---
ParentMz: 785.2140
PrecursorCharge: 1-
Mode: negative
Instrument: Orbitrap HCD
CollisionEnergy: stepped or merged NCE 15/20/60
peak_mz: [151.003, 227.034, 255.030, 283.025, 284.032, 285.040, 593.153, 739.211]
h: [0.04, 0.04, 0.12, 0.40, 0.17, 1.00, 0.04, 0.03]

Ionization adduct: [M+HCOO]-
What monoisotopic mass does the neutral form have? 740.2164
What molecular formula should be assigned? C33H40O19
Assign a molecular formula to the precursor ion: C34H41O21-
Annotated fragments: 285.040 C15H9O6-, 284.032 C15H8O6-, 283.025 C15H7O6-, 255.030 C14H7O5-, 151.003 C7H3O4-
Which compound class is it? Phenylpropanoids and polyketides > Flavonoids
NPClassifier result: Shikimates and Phenylpropanoids > Flavonoids
Elucidated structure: CC1OC(Oc2c(-c3ccc(O)cc3)oc3cc(OC4OC(C)C(O)C(O)C4OC4OC(CO)C(O)C(O)C4O)cc(O)c3c2=O)C(O)C(O)C1O
Identify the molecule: Grosvenorine
From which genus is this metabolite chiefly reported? Sedum
